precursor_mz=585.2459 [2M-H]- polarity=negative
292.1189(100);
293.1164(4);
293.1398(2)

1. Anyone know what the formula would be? C15H19NO5
2. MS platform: Bruker timsTOF Pro 2
3. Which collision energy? 20 eV
4. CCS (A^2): 233.8
